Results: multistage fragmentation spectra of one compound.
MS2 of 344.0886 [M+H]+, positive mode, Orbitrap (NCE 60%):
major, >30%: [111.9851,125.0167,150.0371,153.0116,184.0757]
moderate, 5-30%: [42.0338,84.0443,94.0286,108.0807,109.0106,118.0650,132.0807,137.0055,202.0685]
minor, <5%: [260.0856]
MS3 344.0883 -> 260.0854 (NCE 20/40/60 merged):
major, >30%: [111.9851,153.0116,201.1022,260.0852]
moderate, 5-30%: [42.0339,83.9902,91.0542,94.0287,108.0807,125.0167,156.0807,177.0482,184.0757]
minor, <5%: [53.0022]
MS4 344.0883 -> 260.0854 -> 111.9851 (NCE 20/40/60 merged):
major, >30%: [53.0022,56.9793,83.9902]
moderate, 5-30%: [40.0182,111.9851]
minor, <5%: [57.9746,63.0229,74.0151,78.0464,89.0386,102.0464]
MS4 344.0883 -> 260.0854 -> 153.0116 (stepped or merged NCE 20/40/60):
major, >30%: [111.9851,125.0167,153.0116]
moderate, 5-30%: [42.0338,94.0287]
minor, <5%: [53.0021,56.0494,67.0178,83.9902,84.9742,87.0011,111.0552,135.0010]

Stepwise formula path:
C17H18N3OS2+ -(C4H4S)-> C13H14N3OS+ -(C7H9N)-> C6H5N2OS+
Question: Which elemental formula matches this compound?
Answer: C17H17N3OS2
Question: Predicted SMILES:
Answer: CC1=C(C(=O)Nc2ccccc2C)C(c2cccs2)NC(=S)N1
